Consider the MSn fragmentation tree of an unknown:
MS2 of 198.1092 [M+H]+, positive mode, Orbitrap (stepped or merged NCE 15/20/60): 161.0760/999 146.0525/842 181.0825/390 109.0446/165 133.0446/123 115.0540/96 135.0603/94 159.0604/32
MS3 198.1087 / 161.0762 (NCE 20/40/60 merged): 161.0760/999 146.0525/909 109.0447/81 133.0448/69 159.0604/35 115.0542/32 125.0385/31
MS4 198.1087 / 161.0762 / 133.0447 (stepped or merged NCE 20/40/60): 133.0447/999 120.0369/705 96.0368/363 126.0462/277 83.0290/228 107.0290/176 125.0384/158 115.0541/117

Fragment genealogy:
C11H14F2N+, minus FH4N gives C11H10F+, minus C2H4 gives C9H6F+
1. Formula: C11H13F2N
2. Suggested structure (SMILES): NCC(=CF)CCc1ccc(F)cc1
3. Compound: Mofegiline
